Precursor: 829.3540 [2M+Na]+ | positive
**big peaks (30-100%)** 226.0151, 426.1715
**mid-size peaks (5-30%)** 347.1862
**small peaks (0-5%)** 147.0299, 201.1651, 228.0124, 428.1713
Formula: C22H29NO4S
Fragments: 426.1715 C22H29NNaO4S+; 226.0151 C7H9NNaO4S+
Rdbe: 9
Name: N-[1-(4-tert-butylphenyl)cyclopentyl]-5-(methanesulfonylmethyl)furan-2-carboxamide
Smiles: CC(C)(C)c1ccc(C2(NC(=O)c3ccc(CS(C)(=O)=O)o3)CCCC2)cc1
Instrument: Bruker timsTOF Pro 2
Collision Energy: 60 eV
Ccs: 283.7
